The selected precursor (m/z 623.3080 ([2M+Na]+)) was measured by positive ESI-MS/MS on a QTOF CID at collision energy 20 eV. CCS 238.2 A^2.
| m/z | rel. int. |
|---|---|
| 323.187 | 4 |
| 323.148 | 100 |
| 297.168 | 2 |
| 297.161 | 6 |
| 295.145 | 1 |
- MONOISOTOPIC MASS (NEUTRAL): 300.1586
- Chemical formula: C16H20N4O2
- Calculated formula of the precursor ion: C32H40N8NaO4+
- Main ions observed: 323.148 C16H20N4NaO2+
